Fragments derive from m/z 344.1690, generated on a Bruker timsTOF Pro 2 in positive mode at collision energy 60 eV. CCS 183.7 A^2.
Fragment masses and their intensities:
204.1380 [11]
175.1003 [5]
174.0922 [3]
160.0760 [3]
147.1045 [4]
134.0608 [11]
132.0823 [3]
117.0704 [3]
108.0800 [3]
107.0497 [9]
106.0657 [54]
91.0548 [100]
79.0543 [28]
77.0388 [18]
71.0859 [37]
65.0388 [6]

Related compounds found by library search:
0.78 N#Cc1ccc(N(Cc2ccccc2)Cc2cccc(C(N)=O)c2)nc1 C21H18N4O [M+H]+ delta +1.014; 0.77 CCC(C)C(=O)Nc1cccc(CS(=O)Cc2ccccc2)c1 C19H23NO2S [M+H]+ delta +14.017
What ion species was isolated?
[M+H]+
Monoisotopic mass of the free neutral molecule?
343.1606
Formula:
C20H25NO2S
Predicted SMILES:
CCC(C)(C)C(=O)Nc1cccc(CS(=O)Cc2ccccc2)c1
Give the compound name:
2,2-dimethyl-N-[3-(phenylmethanesulfinylmethyl)phenyl]butanamide
